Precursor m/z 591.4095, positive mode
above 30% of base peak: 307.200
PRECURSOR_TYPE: [2M+Na]+
Neutral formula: C15H28N2O3
Molecular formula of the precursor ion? C30H56N4NaO6+
Which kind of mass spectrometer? Bruker timsTOF Pro 2
CE: stepped 20/40/60 eV
CCS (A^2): 233.8
